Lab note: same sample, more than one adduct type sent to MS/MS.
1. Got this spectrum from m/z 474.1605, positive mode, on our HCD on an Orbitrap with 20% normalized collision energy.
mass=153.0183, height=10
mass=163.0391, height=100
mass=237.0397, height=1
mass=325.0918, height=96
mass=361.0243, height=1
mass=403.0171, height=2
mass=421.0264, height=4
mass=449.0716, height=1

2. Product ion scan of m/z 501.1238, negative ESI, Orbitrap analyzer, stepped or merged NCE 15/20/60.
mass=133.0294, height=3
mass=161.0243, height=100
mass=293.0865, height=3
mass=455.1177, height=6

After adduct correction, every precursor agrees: 456.1267 from 474.1605 as [M+NH4]+; 456.1256 from 501.1238 as [M+HCOO]-.
formula	C20H24O12
fragments	from the [M+HCOO]- precursor, 455.1177 C20H23O12-; 161.0243 C9H5O3-
class	Coumarins and derivatives / Coumarin glycosides
smiles	O=c1ccc2ccc(OC3OC(COC4OCC(O)(CO)C4O)C(O)C(O)C3O)cc2o1
name	apiosylskimmin
